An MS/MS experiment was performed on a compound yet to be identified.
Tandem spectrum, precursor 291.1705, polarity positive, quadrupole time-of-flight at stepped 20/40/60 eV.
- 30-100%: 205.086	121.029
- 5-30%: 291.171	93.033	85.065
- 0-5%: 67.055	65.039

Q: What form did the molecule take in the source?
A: [M+H]+
Q: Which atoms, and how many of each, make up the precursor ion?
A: C16H23N2O3+
Q: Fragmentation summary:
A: 205.086 C12H13O3+, 121.029 C7H5O2+, 85.065 C5H9O+
Q: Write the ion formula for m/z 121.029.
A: C7H5O2+
Q: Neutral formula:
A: C16H22N2O3
Q: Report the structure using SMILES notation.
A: NC1CCN(C(=O)c2ccc(OCC3CCCO3)cc2)C1
